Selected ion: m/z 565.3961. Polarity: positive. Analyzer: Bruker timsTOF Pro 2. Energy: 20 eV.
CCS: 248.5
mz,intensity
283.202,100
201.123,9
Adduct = [2M+H]+
Formula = C15H26N2O3
Smiles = C1CCCC(OC(CC)C(=O)NC2CC(=O)N(C)C2)C1
